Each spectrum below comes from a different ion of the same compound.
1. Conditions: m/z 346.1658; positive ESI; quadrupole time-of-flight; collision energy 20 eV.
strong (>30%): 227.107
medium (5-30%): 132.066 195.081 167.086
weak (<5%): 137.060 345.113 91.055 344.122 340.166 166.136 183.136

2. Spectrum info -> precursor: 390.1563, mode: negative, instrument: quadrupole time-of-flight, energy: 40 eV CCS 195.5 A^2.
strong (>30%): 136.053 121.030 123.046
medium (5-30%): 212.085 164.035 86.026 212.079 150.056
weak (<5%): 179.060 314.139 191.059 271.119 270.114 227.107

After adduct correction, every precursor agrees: 345.1585 from 346.1658 as [M+H]+, 345.1581 from 390.1563 as [M+HCOO]-.
1. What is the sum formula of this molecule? C19H23NO5
2. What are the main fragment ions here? from the [M+H]+ precursor, 227.107 C15H15O2+; 195.081 C14H11O+; 167.086 C13H11+; 137.060 C8H9O2+; 132.066 C5H10NO3+
3. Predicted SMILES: c1c(CNC(=O)C(C)(O)CO)ccc(OCc2ccccc2)c1OC
